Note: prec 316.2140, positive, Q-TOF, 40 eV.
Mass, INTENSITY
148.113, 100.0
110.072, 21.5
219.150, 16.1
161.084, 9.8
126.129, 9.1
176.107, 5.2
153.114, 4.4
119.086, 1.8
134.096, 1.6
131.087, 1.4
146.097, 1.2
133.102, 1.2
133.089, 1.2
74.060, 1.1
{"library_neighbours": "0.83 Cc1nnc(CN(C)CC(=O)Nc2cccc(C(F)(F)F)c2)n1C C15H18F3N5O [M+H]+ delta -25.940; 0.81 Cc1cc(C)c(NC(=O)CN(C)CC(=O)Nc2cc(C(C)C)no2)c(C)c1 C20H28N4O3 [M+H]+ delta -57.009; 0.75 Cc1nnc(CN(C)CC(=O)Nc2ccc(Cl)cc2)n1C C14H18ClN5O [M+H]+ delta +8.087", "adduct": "[M+H]+", "formula": "C17H25N5O", "smiles": "c1c(C)cc(C)c(NC(=O)CN(C)Cc2nnc(C)n2C)c1C"}
